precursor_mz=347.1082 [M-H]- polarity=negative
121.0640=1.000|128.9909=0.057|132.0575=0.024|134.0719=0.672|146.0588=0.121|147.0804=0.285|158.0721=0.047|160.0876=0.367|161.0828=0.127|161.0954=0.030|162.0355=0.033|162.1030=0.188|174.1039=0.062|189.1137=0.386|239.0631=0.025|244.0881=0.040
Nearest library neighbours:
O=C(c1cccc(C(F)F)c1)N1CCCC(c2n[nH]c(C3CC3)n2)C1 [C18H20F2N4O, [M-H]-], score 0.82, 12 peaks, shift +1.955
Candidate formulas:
C17H18ClFN4O (+0.5 ppm), C10H20F3N4O4P (-5.6 ppm), C10H12F4N10 (-8.0 ppm), C23H15F3 (+8.3 ppm), C13H13F5N6 (+9.5 ppm); 94 CHNOPSFCl formulas within 10 ppm
Composition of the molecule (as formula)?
C17H18ClFN4O
If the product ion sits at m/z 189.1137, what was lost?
C7H4ClFO
Rings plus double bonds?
10
Which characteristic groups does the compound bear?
amide; benzene ring; piperidine; aryl fluoride; aryl chloride
Propose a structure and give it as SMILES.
O=C(c1ccc(F)c(Cl)c1)N1CCCC(c2n[nH]c(C3CC3)n2)C1
Instrument:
Bruker timsTOF Pro 2
Collision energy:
60 eV
CCS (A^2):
181.2
